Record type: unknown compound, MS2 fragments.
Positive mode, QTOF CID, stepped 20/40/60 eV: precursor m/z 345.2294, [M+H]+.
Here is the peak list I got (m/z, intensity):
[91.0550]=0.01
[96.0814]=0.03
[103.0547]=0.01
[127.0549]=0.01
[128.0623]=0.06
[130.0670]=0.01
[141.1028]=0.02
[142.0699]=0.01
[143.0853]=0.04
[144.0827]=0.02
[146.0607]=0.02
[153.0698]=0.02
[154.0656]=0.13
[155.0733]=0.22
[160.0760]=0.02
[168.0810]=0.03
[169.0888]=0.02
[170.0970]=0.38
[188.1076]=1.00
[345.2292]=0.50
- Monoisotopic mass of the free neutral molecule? 344.2212
- Can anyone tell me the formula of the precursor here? C19H29N4O2+
- Interpreted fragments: 188.1076 C12H14NO+, 170.0970 C12H12N+, 155.0733 C11H9N+, 154.0656 C11H8N+, 128.0623 C10H8+
- Assign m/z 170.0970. C12H12N+
- Which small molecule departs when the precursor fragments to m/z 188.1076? C7H15N3O
- Which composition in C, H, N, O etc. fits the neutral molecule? C19H28N4O2
- how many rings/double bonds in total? 8
- Functional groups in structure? amide, tertiary amine, aniline nitrogen, benzene ring, piperidine, pyrrolidine
- Putative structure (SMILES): Cc1ccc(N2CCCC2)c(C(=O)NC2CCCN(CC(N)=O)C2)c1
